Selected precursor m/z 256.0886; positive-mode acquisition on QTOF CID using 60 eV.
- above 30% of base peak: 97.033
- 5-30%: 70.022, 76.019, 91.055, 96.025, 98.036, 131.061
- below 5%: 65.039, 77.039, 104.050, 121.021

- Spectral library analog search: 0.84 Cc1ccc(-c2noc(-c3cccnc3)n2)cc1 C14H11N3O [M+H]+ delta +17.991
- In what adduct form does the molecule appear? [M+H]+
- Composition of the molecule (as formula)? C14H10FN3O
- Major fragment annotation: 97.033 C5H4FN+, 96.025 C5H3FN+, 76.019 C5H2N+
- Canonical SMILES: c1(-c2ccc(C)cc2)noc(-c2cncc(F)c2)n1
